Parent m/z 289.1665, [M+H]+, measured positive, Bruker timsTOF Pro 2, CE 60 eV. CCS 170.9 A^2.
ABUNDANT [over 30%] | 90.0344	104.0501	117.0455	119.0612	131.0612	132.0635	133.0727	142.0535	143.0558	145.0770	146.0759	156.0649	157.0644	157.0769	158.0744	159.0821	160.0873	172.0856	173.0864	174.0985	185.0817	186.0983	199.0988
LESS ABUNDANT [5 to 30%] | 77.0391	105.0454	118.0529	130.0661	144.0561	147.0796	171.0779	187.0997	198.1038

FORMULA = C15H20N4O2
NAME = 4-methyl-2,6-bis(morpholin-4-yl)pyridine-3-carbonitrile
SMILES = Cc1cc(N2CCOCC2)nc(N2CCOCC2)c1C#N
